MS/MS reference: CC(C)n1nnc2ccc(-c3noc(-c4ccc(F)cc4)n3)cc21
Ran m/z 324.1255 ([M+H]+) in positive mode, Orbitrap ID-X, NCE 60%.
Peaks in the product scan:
| mass/charge | I(rel) | label |
| --- | --- | --- |
| 113.0397 | 2 |  |
| 123.0240 | 72 |  |
| 133.0395 | 4 |  |
| 145.0508 | 6 |  |
| 161.0457 | 100 |  |
| 282.0788 | 38 | C14H9FN5O+ |
